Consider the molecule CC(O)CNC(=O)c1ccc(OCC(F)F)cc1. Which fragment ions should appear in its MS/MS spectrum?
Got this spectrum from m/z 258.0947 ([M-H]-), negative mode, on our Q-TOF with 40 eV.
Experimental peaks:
abundant (over 30%): 92.027,120.021,148.040
less abundant (5 to 30%): 117.035,157.047
low abundance (up to 5%): 146.024,137.039,147.032,256.080
